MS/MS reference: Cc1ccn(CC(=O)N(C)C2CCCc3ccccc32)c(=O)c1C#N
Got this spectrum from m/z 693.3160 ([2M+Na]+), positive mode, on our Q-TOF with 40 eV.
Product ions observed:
131.0867,51
175.0512,96
206.0932,99
358.1534,999
CCS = 256.7
